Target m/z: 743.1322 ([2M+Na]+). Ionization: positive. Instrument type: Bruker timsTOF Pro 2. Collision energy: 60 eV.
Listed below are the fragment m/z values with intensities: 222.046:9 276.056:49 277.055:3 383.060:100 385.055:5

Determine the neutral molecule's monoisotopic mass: 360.0704
What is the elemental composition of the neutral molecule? C13H14F2N4O4S
Structure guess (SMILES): C1CN(C)S(=O)(=O)C1c1nc(-c2ccc(OCC(F)F)cn2)no1
Which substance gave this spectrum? 5-{3-[5-(2,2-difluoroethoxy)pyridin-2-yl]-1,2,4-oxadiazol-5-yl}-2-methyl-1lambda6,2-thiazolidine-1,1-dione
